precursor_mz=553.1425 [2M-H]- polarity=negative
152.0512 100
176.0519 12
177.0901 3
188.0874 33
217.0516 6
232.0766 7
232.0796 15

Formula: C14H12FNO4
Precursor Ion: C28H23F2N2O8-
Smiles: Cc1cc(F)cc(C(=O)NCc2ccc(C(=O)O)o2)c1
Instrument: Bruker timsTOF Pro 2
Collision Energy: 60 eV
Ccs: 226.0
